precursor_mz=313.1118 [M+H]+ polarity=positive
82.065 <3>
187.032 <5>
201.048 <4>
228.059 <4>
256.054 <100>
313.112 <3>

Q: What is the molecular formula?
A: C16H16N4OS
Q: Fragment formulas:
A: 256.054 C13H10N3OS+
Q: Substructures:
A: benzene ring; pyrazole; thiazole
Q: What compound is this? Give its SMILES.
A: CC(=NC1CC1)c1c(C)[nH]n(-c2nc3ccccc3s2)c1=O
Q: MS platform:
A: Orbitrap ID-X
Q: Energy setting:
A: 45% (normalized)
